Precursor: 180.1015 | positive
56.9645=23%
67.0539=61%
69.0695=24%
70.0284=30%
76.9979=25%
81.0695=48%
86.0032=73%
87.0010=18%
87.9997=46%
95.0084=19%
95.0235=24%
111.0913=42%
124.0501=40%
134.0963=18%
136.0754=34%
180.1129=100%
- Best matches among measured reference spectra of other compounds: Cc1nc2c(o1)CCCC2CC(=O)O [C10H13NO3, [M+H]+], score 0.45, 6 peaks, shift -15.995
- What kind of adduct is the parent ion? [M+H-H2O]+
- Which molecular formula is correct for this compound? C10H15NO3
- Label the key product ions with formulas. 136.0754 C8H10NO+; 81.0695 C6H9+; 67.0539 C5H7+
- Name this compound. 2-oxo-decahydroquinoline-4-carboxylic acid
- Structure, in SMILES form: O=C1CC(C(=O)O)C2CCCCC2N1
- Instrument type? Orbitrap ID-X
- Energy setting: 45% (normalized)
